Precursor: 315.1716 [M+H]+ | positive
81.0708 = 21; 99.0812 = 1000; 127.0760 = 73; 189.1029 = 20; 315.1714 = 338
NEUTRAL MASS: 314.1630
FORMULA: C18H22N2O3
RDBE: 9
SMILES: CC1(C(=O)N2CCOC(c3cccc(C#N)c3)C2)CCCOC1
INSTRUMENT: Bruker timsTOF Pro 2
COLLISION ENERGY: 20/40/60 eV combined
CCS: 176.7
